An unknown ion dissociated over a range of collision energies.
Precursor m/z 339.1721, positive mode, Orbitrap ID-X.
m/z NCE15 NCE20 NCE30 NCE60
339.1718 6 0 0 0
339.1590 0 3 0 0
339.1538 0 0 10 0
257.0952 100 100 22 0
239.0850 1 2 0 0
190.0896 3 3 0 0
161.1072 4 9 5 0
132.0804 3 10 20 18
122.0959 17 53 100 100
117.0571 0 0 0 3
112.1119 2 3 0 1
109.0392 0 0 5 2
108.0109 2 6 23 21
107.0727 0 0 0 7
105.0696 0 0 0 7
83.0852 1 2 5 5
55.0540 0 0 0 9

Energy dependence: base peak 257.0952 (C11H17N2O3S+) at low CE -> 122.0959 (C8H12N+) at high CE.
Adduct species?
[M+H]+
Note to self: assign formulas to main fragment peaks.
257.0952 C11H17N2O3S+; 132.0804 C9H10N+; 122.0959 C8H12N+; 108.0109 C2H6NO2S+
Which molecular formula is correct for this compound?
C17H26N2O3S
Predicted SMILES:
Cc1ccc(C)c(NC(=O)CN(C2CCCCC2)S(C)(=O)=O)c1
